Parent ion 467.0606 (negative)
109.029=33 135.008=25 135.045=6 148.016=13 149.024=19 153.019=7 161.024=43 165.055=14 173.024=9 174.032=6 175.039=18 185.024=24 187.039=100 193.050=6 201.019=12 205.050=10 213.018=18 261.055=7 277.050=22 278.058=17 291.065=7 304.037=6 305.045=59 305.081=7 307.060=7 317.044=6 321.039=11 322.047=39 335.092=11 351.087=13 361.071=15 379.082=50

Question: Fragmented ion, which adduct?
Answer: [M-H]-
Question: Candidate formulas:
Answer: C13H13F5N10S2 (-1.6 ppm), C17H9FN10O6 (-2.5 ppm), C23H16O11 (-3.0 ppm), C33H9FN2O (-4.3 ppm), C20H25Cl2F2O2PS (+4.4 ppm); 233 CHNOPSFCl formulas within 5 ppm
Question: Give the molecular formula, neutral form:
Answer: C23H16O11
Question: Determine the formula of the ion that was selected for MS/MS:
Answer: C23H15O11-
Question: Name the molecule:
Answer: cromolyn
Question: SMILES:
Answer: O=C(O)c1cc(=O)c2c(OCC(O)COc3cccc4oc(C(=O)O)cc(=O)c34)cccc2o1
Question: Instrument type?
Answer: Orbitrap ID-X
Question: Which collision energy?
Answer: NCE 30
